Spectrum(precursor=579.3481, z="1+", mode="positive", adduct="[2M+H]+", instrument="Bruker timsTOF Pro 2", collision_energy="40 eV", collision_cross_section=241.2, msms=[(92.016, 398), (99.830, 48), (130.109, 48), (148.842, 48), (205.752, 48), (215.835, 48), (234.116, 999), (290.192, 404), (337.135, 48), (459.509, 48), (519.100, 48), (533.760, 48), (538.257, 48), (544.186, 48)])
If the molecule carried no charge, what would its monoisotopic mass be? 289.1712. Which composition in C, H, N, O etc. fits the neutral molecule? C14H27NO3S. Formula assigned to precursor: C28H55N2O6S2+. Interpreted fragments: 234.116 C10H20NO3S+, 92.016 C2H6NOS+. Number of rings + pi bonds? 2. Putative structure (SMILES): CC(C)(C)S(=O)(=O)CCNC(=O)CC1CCCCC1.
